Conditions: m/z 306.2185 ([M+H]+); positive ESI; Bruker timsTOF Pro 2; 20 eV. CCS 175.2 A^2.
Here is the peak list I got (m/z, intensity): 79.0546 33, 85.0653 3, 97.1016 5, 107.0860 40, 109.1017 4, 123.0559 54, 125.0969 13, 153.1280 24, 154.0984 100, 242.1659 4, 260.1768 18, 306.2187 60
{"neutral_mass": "305.2103", "formula": "C17H27N3O2", "smiles": "CCOC1CC(N(C)C(=O)c2cc(C)n(C)n2)C12CCCC2", "name": "N-{3-ethoxyspiro[3.4]octan-1-yl}-N,1,5-trimethyl-1H-pyrazole-3-carboxamide"}
